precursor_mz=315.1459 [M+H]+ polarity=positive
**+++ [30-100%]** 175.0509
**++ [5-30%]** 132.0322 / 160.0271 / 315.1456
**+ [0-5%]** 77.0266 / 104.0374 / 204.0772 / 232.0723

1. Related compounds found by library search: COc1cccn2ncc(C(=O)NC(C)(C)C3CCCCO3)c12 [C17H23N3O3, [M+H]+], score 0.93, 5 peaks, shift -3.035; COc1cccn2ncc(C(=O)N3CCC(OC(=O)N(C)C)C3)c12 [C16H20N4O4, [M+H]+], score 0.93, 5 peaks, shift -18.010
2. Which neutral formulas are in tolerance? C16H18N4O3 (+2.3 ppm), C16H18F4N2 (-6.3 ppm), C11H16F2N8O (-9.2 ppm); 41 CHNOPSFCl formulas within 10 ppm
3. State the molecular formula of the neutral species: C16H18N4O3
4. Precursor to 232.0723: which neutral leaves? C5H9N
5. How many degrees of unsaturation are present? 10
6. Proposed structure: COc1cccn2ncc(C(=O)N3CC(=O)N(CC4CC4)C3)c12
7. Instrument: Bruker timsTOF Pro 2
8. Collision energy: 20/40/60 eV combined
9. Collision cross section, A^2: 175.2
